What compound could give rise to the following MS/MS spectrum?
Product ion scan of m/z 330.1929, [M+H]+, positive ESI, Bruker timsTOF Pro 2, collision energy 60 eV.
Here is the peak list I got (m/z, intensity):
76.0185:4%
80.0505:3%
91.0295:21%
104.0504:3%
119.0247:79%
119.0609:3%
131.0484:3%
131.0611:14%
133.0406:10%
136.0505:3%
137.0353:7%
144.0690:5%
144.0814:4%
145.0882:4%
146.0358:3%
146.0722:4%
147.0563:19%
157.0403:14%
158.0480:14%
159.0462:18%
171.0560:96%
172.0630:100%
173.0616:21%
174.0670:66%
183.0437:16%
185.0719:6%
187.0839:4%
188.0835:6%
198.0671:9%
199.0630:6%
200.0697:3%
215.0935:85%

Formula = C17H23N5O2
Smiles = Cc1cc(C)n(-c2ccc(NC(=O)N3CCCC(O)C3C)cn2)n1
